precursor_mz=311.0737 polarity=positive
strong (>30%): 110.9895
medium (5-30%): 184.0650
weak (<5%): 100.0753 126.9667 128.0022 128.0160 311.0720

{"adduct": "[M+H]+", "formula": "C11H14N6OS2", "smiles": "CCCCn1nnc(NC(=S)NC(=O)c2cccs2)n1", "instrument": "Orbitrap ID-X", "collision_energy": "NCE 20"}
